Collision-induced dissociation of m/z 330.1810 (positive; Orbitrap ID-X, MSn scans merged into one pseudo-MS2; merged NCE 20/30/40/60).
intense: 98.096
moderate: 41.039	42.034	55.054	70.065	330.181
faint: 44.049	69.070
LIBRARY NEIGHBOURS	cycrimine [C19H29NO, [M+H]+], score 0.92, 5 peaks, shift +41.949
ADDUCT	[M+H]+
CANDIDATE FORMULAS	C18H23N3O3 (-0.7 ppm), C10H25ClFN7O2 (-1.5 ppm), C13H24ClN7O (+1.9 ppm), C12H24N7O2P (+2.5 ppm), C11H23N9OS (-2.7 ppm); 17 CHNOPSFCl formulas within 5 ppm
FORMULA	C18H23N3O3
RDBE	9
SMILES	CCOC(=O)c1[nH]c2ccccc2c1NC(=O)CN1CCCCC1
